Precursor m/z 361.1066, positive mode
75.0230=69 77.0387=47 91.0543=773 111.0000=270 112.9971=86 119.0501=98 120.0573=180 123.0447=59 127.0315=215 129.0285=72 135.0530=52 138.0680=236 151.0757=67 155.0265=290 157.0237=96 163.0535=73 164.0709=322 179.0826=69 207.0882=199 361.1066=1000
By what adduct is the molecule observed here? [M+H]+. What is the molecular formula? C17H17ClN4O3. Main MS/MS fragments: 207.0882 C9H11N4O2+, 155.0265 C8H8ClO+, 127.0315 C7H8Cl+, 111.0000 C6H4Cl+, 91.0543 C7H7+. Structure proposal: c1(-c2ccc(OC)c(OC)c2)nnn(CCOc2ccc(Cl)cc2)n1. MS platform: Bruker timsTOF Pro 2. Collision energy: stepped 20/40/60 eV. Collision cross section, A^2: 185.6.
